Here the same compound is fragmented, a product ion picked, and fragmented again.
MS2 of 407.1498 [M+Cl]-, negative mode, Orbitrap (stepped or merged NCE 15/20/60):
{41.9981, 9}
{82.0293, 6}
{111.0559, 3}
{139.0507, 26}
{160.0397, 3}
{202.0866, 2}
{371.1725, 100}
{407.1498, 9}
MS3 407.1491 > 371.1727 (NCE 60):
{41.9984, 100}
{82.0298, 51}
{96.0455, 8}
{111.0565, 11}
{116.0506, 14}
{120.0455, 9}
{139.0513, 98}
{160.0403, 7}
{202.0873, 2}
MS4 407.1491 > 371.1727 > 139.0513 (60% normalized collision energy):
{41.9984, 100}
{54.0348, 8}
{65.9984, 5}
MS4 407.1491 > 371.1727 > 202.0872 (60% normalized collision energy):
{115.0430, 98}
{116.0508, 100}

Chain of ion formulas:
C19H24ClN4O4- -(ClH)-> C19H23N4O4- -(C13H16N2O2)-> C6H7N2O2-
C19H24ClN4O4- -(ClH)-> C19H23N4O4- -(C7H11N3O2)-> C12H12NO2-
Give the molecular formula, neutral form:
C19H24N4O4
What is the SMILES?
CC(C)C(NC(=O)c1ccccc1)C(=O)NCc1cc(=O)n(C)c(=O)n1C
